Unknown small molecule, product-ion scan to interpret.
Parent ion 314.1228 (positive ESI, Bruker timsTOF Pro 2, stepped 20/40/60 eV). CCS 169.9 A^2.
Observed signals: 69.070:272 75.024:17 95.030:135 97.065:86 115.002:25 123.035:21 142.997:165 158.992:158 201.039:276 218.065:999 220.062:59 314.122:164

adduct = [M+H]+
formula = C15H20FNO3S
smiles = C(CNC(=O)C1CCCC1)CS(=O)(=O)c1ccccc1F
name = N-[3-(2-fluorobenzenesulfonyl)propyl]cyclopentanecarboxamide
